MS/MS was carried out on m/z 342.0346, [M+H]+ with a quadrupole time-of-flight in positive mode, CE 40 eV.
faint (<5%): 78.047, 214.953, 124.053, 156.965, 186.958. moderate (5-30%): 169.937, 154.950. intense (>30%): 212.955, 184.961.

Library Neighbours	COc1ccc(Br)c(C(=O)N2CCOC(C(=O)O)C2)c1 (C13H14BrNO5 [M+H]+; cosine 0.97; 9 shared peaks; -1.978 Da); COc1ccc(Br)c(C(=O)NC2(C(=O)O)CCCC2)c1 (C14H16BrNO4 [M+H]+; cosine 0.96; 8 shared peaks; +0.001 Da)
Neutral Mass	341.0263
Formula	C14H16BrNO4
Precursor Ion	C14H17BrNO4+
Fragments	212.955 C8H6BrO2+, 184.961 C7H6BrO+, 169.937 C6H3BrO+, 154.950 C6H4Br+, 78.047 C6H6+
Groups	carboxylic acid, amide, methoxy, benzene ring, piperidine, aryl bromide
Name	(2R)-1-(2-bromo-5-methoxybenzoyl)piperidine-2-carboxylic acid
Smiles	COc1ccc(Br)c(C(=O)N2CCCCC2C(=O)O)c1
